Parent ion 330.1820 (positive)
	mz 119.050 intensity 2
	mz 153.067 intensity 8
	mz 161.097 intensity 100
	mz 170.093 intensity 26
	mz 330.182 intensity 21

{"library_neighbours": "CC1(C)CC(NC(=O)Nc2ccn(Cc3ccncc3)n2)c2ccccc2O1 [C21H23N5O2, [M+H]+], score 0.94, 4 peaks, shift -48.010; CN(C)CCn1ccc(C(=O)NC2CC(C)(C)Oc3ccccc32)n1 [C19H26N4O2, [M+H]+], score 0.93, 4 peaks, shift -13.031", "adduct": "[M+H]+", "neutral_mass": "329.1739", "candidate_formulas": "C18H23N3O3 (+2.4 ppm), C16H25F2N3S (+3.0 ppm), C10H27N5O5S (+4.4 ppm), C16H20FN7 (-5.2 ppm), C13H29FNO5P (-6.1 ppm); 36 CHNOPSFCl formulas within 10 ppm", "formula": "C18H23N3O3", "rdbe": "9", "name": "3-(2-aminopropan-2-yl)-N-(2,2-dimethyl-3,4-dihydro-2H-1-benzopyran-4-yl)-1,2-oxazole-4-carboxamide", "smiles": "c12ccccc1C(NC(=O)c1conc1C(C)(C)N)CC(C)(C)O2", "instrument": "Bruker timsTOF Pro 2", "collision_energy": "20 eV", "ccs": "186.6"}
